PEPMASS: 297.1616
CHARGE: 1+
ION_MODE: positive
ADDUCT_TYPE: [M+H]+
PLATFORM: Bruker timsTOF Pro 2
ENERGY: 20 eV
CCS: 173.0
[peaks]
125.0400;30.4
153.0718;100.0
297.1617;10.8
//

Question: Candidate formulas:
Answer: C16H25O3P (+0.6 ppm), C15H21FN2O3 (+2.4 ppm), C18H20N2O2 (+6.2 ppm); 25 CHNOPSFCl formulas within 10 ppm
Question: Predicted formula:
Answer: C15H21FN2O3
Question: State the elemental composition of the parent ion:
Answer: C15H22FN2O3+
Question: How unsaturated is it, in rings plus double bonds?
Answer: 6
Question: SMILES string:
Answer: CCOc1ccc(CN2CCCC(O)(C(N)=O)C2)cc1F
